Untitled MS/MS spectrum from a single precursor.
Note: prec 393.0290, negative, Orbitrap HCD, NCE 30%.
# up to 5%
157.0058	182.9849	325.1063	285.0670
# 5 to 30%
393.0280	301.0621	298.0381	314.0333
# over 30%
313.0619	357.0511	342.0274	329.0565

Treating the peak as [M-H]- leaves a neutral of 393.0290 + 1.0073 = 394.0363 Da.
Q: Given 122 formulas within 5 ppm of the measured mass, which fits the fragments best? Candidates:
C13H11ClN8O3S -0.1 ppm, 99%
C13H17Cl2N4O4P -0.4 ppm, 99%
C19H16Cl2O5 -3.1 ppm, 99%
Result: C19H16Cl2O5 (-3.1 ppm, RDBE 11). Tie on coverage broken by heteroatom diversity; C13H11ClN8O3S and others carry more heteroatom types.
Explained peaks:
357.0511 C19H14ClO5-, loss of hydrogen chloride (ClH)
342.0274 C18H11ClO5-, loss of CH4Cl
329.0565 C18H14ClO4-, loss of CHClO
314.0333 C17H11ClO4-, loss of C2H4ClO
313.0619 C18H14ClO3-, loss of CHClO2
301.0621 C17H14ClO3-, loss of C2HClO2
298.0381 C17H11ClO3-, loss of C2H4ClO2
182.9849 C8H4ClO3-, loss of C11H11ClO2
157.0058 C7H6ClO2-, loss of C12H9ClO3
Putative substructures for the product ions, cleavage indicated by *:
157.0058 *Oc1cc(O)c(Cl)c(C)c1*
Result: Ustin II | C19H16Cl2O5 | CC=C(C)c1c(Cl)c(O)c(C)c2c1Oc1cc(O)c(Cl)c(C)c1C(=O)O2
